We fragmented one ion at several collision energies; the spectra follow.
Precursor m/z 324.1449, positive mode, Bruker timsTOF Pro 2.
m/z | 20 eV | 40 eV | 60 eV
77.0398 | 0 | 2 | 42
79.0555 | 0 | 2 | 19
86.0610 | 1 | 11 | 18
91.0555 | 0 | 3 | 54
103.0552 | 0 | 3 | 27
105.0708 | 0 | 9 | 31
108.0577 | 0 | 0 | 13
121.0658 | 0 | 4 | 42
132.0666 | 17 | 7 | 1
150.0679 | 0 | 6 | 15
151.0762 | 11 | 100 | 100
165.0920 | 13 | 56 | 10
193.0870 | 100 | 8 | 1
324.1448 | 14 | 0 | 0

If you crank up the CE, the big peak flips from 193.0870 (C11H13O3+) to 151.0762 (C9H11O2+).
How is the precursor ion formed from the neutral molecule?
[M+H]+
Major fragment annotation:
193.0870 C11H13O3+, 165.0920 C10H13O2+, 151.0762 C9H11O2+, 150.0679 C9H10O2+, 132.0666 C5H10NO3+, 121.0658 C8H9O+, 108.0577 C7H8O+, 105.0708 C8H9+
What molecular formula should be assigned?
C16H21NO6
SMILES:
COc1cc(CCC(=O)N2CCOC(C(=O)O)C2)cc(OC)c1
Molecule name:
4-[3-(3,5-dimethoxyphenyl)propanoyl]morpholine-2-carboxylic acid
